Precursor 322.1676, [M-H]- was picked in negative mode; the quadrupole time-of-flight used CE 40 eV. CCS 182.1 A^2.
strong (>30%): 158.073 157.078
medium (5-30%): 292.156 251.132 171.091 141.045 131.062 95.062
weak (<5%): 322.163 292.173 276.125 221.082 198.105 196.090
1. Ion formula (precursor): C18H20N5O-
2. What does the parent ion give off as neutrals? CH2O (formaldehyde) to 292.156
3. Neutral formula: C18H21N5O
4. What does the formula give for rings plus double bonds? 11
5. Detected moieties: aniline nitrogen, benzene ring, pyrazole, pyrimidine
6. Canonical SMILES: Cc1cccc2c(NC3CCOC3c3cnn(C)c3C)ncnc12
